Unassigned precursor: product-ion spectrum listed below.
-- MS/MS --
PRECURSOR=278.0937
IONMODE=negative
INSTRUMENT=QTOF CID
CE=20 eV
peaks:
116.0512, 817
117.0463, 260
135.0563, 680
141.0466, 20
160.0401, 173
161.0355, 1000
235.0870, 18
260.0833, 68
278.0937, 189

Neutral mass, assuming [M-H]-: 278.0937 + 1.0073 = 279.1010 Da.
Filtering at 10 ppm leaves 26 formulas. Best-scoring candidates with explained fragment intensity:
C16H13N3O2 +0.7 ppm, 100%
C13H14FN3O3 -3.4 ppm, 100%
C11H13F4N3O +5.4 ppm, 100%
Candidate C16H13N3O2 preferred (+0.7 ppm, RDBE 12); candidates such as C13H14FN3O3 achieve the same coverage only with more heteroatom kinds.
Assign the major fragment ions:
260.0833 C16H10N3O-, loss of water (H2O)
161.0355 C8H5N2O2-, loss of C8H7N
135.0563 C7H7N2O-, loss of C9H5NO
117.0463 C7H5N2-, loss of C9H7NO2
116.0512 C8H6N-, loss of C8H6N2O2
Product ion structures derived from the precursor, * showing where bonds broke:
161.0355 *C(=O)Nc1ccccc1C(N)=O
135.0563 *Nc1ccccc1C(N)=O
116.0512 *c1c[nH]c2ccccc12
Identity: N-(2-carbamoylphenyl)-1H-indole-3-carboxamide, C16H13N3O2, structure C(=O)(Nc1ccccc1C(N)=O)c1c[nH]c2ccccc12.
